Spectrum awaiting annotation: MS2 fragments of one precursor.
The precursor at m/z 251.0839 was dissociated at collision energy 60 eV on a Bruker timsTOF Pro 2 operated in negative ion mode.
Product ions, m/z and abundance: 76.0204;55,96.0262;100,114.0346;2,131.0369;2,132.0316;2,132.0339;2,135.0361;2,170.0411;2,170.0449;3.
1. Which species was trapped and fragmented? [M-H]-
2. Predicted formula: C12H13FN2O3
3. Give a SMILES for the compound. O=C(O)CN(CC1CC1)C(=O)c1cncc(F)c1
